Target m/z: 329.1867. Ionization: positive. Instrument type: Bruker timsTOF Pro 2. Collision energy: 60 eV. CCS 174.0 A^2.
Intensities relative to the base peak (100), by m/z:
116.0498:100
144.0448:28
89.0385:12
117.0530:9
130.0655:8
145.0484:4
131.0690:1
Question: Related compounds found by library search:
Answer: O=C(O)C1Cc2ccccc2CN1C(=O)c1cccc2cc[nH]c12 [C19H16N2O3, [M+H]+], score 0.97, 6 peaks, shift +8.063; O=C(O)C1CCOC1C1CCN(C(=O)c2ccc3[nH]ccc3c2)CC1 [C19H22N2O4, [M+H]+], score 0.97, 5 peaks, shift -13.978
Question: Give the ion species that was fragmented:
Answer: [M+H]+
Question: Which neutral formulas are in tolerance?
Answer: C19H24N2O3 (+2.2 ppm), C19H27ClF2 (+7.6 ppm), C13H29ClN2O5 (+8.9 ppm); 37 CHNOPSFCl formulas within 10 ppm
Question: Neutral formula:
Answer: C19H24N2O3
Question: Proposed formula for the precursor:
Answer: C19H25N2O3+
Question: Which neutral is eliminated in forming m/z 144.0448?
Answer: C10H19NO2
Question: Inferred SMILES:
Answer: O=C(c1cccc2cc[nH]c12)N1CCC(OCC2CCCO2)CC1
